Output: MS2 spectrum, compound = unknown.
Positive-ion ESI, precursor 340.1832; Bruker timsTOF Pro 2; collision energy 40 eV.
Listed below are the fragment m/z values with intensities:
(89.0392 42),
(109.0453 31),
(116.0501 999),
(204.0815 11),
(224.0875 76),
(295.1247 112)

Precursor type [M+H]+; M(neutral) = 340.1832 - 1.0073 = 339.1759 Da.
Accurate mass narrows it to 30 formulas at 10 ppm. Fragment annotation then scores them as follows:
C12H21N9O3 -2.4 ppm, 97%
C20H22FN3O +3.6 ppm, 100%
C13H19F2N9 +8.2 ppm, 100%
Coverage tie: C20H22FN3O and C13H19F2N9. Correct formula C20H22FN3O, mass error +3.6 ppm, RDBE 11.
Annotated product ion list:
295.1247 C18H16FN2O+, loss of dimethylamine or ethylamine (C2H7N)
224.0875 C15H11FN+, loss of C5H12N2O
109.0453 C7H6F+, loss of C13H17N3O; fluorobenzyl
Pieces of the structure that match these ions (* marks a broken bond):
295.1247 *CCN(Cc1cccc(C#N)c1)C(=O)Cc1ccc(F)cc1
109.0453 *Cc1ccc(F)cc1
The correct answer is N-[(3-cyanophenyl)methyl]-N-[2-(dimethylamino)ethyl]-2-(4-fluorophenyl)acetamide, C20H22FN3O, SMILES CN(C)CCN(Cc1cccc(C#N)c1)C(=O)Cc1ccc(F)cc1.
